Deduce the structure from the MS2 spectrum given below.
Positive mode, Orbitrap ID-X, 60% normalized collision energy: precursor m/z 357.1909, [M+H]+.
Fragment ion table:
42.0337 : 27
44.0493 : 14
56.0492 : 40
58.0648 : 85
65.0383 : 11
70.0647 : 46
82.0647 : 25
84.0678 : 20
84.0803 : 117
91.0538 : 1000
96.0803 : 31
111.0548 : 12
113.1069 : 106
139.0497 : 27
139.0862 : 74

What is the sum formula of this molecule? C19H24N4O3. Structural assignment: O=C(NC1CCN(Cc2ccccc2)C1=O)N1CCN(C2CC2)C(=O)C1.
